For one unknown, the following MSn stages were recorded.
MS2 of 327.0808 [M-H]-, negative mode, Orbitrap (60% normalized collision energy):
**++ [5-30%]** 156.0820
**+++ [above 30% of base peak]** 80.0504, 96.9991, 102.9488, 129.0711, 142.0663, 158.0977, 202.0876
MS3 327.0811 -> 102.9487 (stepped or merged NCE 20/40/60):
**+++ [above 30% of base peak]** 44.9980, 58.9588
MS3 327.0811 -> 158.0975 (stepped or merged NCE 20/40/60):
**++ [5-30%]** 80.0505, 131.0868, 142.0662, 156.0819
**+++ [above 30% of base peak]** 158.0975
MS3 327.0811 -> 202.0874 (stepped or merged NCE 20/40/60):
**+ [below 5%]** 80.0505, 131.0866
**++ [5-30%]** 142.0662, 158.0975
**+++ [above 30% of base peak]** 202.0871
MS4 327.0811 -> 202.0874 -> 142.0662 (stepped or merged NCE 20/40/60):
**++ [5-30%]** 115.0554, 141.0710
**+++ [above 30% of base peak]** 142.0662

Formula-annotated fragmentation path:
C17H15N2O3S- -(C6H3NO3S)-> C11H12N-
C17H15N2O3S- -(C5H3NOS)-> C12H12NO2- -(C2H4O2)-> C10H8N-
- Deduce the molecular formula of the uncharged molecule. C17H16N2O3S
- Putative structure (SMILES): O=C1OC2(CCN(C(=O)Nc3cccs3)CC2)c2ccccc21
